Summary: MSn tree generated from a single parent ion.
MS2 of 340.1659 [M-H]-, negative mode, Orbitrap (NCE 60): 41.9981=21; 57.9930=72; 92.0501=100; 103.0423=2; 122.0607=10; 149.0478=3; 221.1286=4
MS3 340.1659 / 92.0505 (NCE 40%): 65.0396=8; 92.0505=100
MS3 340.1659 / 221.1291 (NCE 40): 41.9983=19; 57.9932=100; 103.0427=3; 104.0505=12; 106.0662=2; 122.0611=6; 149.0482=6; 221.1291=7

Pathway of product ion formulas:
C19H22N3O3-, minus C13H16N2O3 gives C6H6N-
C19H22N3O3-, minus C7H5NO gives C12H17N2O2-
Question: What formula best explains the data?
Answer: C19H23N3O3
Question: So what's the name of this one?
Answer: Nexturastat A
Question: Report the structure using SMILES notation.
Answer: CCCCN(Cc1ccc(C(=O)NO)cc1)C(=O)Nc1ccccc1
